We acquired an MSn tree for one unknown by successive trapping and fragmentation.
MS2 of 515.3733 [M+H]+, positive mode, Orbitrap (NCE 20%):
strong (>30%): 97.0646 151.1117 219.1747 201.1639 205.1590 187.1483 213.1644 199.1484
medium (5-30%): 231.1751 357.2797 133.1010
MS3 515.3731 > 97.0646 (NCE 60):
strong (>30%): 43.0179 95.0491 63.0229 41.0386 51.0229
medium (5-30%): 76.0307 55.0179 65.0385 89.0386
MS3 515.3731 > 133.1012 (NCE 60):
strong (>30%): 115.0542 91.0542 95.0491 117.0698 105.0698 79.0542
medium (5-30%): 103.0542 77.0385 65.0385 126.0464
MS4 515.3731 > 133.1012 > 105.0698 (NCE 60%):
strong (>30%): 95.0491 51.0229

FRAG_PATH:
C32H51O5+ -(C26H42O4)-> C6H9O+
C32H51O5+ -(C22H38O5)-> C10H13+ -(C2H4)-> C8H9+
From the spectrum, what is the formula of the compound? C32H50O5. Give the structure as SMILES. CC(=O)OC(CC(C)C1=C2CC(O)C3C4(C)CCC(=O)C(C)(C)C4CCC3(C)C2(C)CC1)C1OC1(C)C. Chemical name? Alisol B 23-acetate.
